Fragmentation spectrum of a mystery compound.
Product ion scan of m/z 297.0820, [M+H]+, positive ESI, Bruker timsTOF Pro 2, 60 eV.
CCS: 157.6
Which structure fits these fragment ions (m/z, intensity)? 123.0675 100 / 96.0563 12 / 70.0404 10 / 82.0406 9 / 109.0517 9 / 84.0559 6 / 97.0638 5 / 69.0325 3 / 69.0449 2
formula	C12H13FN4O2S
groups	sulfonamide, benzene ring, aryl fluoride
smiles	Cc1ccc(F)c(S(=O)(=O)N2CCCn3ncnc32)c1
